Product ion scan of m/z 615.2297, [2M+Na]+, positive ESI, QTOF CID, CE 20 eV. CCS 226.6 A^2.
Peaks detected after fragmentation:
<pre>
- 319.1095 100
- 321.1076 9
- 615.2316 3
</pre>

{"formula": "C14H20N2O3S", "rdbe": "6"}
